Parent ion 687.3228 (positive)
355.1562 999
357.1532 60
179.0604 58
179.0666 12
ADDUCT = [2M+Na]+
FORMULA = C17H24N4OS
PRECURSOR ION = C34H48N8NaO2S2+
FRAGMENTS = 355.1562 C17H24N4NaOS+
SMILES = Cc1cnc(C(C)CNC(=O)NCc2cccc(N(C)C)c2)s1
INSTRUMENT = Bruker timsTOF Pro 2
COLLISION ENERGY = 20/40/60 eV combined
CCS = 259.7
